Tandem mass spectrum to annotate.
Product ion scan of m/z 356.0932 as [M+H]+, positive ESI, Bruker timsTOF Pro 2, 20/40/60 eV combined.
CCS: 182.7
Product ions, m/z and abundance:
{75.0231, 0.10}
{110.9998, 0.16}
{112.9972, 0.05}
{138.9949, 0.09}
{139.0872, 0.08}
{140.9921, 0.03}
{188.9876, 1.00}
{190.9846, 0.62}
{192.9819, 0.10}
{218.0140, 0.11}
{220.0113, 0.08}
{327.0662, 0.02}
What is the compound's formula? C16H19Cl2N3O2. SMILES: COc1cc(Cl)c(CNCC2CCOC2c2cn[nH]c2)cc1Cl.
